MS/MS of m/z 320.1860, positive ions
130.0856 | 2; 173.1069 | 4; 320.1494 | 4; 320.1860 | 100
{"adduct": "[M+H]+", "neutral_mass": "319.1797", "candidate_formulas": "C11H25N7O2S (-1.0 ppm), C16H27F2NOS (+1.8 ppm), C15H26FNO5 (-2.4 ppm), C19H21N5 (-3.0 ppm); 9 CHNOPSFCl formulas within 5 ppm", "formula": "C19H21N5", "precursor_ion": "C19H22N5+", "smiles": "Cn1c(N2CCC3CN(c4ccccn4)CC32)nc2ccccc21", "instrument": "Orbitrap ID-X", "collision_energy": "20% (normalized)"}
